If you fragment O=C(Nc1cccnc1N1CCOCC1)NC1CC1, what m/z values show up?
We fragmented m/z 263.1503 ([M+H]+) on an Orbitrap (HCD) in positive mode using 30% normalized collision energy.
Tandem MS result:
120.056 3 C6H6N3+
136.087 11 C7H10N3+
162.066 23 C8H8N3O+
180.113 100 C9H14N3O+
206.092 80 C10H12N3O2+
263.150 2 C13H19N4O2+
